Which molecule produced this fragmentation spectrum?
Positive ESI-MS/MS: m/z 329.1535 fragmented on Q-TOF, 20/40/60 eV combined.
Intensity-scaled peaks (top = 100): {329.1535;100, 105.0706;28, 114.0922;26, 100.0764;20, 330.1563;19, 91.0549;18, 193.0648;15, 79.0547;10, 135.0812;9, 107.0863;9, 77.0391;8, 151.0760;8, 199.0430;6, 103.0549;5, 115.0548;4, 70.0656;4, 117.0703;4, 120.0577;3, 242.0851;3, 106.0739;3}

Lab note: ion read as [M+H]+, so M = 329.1535 - 1.0073 = 328.1462 Da.
49 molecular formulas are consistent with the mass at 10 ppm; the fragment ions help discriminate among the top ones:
C13H18F2N6O2 +0.9 ppm, 86%
C15H24N2O4S +1.7 ppm, 91%
C16H17FN6O +4.4 ppm, 91%
Fragment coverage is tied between C15H24N2O4S and C16H17FN6O; the assignment is C15H24N2O4S (+1.7 ppm, RDBE 5).
Fragment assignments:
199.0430 C9H11O3S+, loss of C6H14N2O
135.0812 C9H11O+, loss of C6H14N2O3S
114.0922 C6H12NO+, loss of C9H13NO3S
107.0863 C8H11+, loss of C7H14N2O4S
105.0706 C8H9+, loss of C7H16N2O4S
100.0764 C5H10NO+, loss of C10H15NO3S; methylene-morpholinium
91.0549 C7H7+, loss of C8H18N2O4S
79.0547 C6H7+, loss of C9H18N2O4S
77.0391 C6H5+, loss of C9H20N2O4S; phenyl
So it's COc1ccc(S(=O)(=O)NCCN2CCOCC2)c(C)c1C, which fits C15H24N2O4S.
